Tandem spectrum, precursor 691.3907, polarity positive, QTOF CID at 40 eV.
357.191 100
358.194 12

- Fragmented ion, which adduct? [2M+Na]+
- Which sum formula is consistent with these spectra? C17H26N4O3
- Major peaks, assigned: 357.191 C17H26N4NaO3+
